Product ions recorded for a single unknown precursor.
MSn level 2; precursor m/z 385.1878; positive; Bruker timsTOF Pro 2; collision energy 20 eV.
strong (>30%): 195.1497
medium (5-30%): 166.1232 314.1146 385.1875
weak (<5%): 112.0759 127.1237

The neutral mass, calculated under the [M+H]+ assumption, is 385.1878 - 1.0073 = 384.1805 Da.
Of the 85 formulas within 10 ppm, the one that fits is C20H24N4O4 (+2.0 ppm, RDBE 11).
Top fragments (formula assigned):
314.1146 C16H16N3O4+, loss of C4H9N
195.1497 C11H19N2O+, loss of C9H6N2O3
166.1232 C10H16NO+, loss of C10H9N3O3
Substructure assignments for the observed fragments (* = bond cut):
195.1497 *CN1CCN(C(=O)C2CC2)CC1(C)C
166.1232 *CCN(CC(*)(C)C)C(=O)C1CC1
It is 1-{[3-(1,3-dioxaindan-5-yl)-1,2,4-oxadiazol-5-yl]methyl}-4-cyclopropanecarbonyl-2,2-dimethylpiperazine, C20H24N4O4; SMILES string CC1(C)CN(C(=O)C2CC2)CCN1Cc1nc(-c2ccc3c(c2)OCO3)no1.
